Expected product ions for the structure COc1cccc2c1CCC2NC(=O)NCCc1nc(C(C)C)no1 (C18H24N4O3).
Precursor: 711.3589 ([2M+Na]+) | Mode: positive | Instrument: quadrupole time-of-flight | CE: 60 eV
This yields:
{125.0152, 9%},{127.0868, 10%} [C6H11N2O+],{147.0816, 100%} [C10H11O+],{155.0261, 95%},{156.1129, 6%} [C7H14N3O+],{179.0561, 10%} [C7H7N4O2+],{179.0605, 4%},{182.0894, 8%},{182.0920, 20%} [C8H12N3O2+],{191.0948, 12%},{199.1166, 7%},{199.1221, 7%}
